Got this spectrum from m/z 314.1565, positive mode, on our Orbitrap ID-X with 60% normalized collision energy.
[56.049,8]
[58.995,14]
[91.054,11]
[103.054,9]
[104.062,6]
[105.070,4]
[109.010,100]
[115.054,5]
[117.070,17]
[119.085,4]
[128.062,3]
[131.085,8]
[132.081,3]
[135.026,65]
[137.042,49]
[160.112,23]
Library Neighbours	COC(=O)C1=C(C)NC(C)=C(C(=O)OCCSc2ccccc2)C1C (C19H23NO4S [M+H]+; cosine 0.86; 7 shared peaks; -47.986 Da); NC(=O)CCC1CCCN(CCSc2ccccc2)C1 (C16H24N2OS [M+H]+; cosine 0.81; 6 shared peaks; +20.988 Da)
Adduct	[M+H]+
Formula	C19H23NOS
Fragments	160.112 C11H14N+; 137.042 C8H9S+; 135.026 C8H7S+; 117.070 C9H9+; 109.010 C6H5S+
Groups	tertiary amine; thioether; benzene ring
Smiles	C1c2ccccc2CCN1CCOCCSc1ccccc1
